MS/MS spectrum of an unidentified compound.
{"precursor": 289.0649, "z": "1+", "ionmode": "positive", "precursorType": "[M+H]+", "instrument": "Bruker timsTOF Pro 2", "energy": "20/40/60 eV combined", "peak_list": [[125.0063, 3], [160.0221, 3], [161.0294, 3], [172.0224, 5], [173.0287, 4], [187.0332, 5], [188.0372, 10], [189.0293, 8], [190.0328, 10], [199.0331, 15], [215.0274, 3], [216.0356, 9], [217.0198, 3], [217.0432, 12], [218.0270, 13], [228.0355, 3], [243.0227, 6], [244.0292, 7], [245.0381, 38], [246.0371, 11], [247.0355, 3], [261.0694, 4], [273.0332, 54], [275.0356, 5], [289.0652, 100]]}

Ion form [M+H]+; neutral M computed as 289.0649 - 1.0073 = 288.0576.
10 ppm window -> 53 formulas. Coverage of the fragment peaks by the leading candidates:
C14H12N2O3S +2.6 ppm, 96%
C8H13N6O2PS +6.2 ppm, 90%
C11H10F2N2O5 +6.4 ppm, 86%
C8H15Cl2FN4O2 +7.0 ppm, 83%
Note: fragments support C14H12N2O3S best. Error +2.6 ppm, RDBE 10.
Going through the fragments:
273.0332 C13H9N2O3S+, loss of CH4
245.0381 C12H9N2O2S+, loss of C2H4O
218.0270 C11H8NO2S+, loss of C3H5NO
217.0432 C11H9N2OS+, loss of C3H4O2
216.0356 C11H8N2OS+, loss of C3H5O2
199.0331 C11H7N2S+, loss of C3H6O3
190.0328 C10H8NOS+, loss of C4H5NO2
Bond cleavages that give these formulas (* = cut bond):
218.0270 *C=Cc1nc2cc(OC)c(OC)cc2s1
Our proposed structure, COc1cc2nc(C=Cc3cocn3)sc2cc1OC, matches the formula C14H12N2O3S.
